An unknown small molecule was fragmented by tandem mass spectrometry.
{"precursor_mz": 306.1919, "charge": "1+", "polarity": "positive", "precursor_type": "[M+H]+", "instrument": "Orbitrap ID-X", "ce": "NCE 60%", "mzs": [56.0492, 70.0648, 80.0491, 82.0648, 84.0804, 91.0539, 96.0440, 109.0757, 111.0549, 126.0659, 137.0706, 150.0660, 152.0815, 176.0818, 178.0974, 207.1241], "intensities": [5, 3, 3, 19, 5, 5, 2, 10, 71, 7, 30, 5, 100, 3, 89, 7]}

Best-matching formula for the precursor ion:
C15H24N5O2+
Write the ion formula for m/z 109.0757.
C6H9N2+
Give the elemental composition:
C15H23N5O2
How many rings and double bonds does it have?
7
Which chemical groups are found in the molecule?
amide; methoxy; tertiary amine; aniline nitrogen; piperazine; pyrrolidine; pyrimidine
SMILES:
COc1cc(N2CCN(CC(=O)N3CCCC3)CC2)ncn1
